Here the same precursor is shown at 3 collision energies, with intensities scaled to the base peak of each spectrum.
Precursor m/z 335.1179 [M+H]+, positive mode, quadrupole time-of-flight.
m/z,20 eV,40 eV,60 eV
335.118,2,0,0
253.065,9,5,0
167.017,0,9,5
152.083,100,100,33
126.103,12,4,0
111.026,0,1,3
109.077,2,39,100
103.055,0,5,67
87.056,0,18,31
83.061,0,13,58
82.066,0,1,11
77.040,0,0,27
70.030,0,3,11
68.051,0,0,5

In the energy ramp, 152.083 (C7H10N3O+) starts as the base peak and 109.077 (C6H9N2+) ends as it.
{"fragments": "152.083 C7H10N3O+; 126.103 C6H12N3+; 109.077 C6H9N2+; 103.055 C8H7+; 87.056 C3H7N2O+; 83.061 C4H7N2+; 77.040 C6H5+; 70.030 C3H4NO+", "formula": "C15H18N4O3S", "smiles": "O=C(NCCn1cc(C)cn1)NC1CS(=O)(=O)c2ccccc21", "name": "1-(1,1-dioxo-2,3-dihydro-1lambda6-benzothiophen-3-yl)-3-[2-(4-methyl-1H-pyrazol-1-yl)ethyl]urea"}
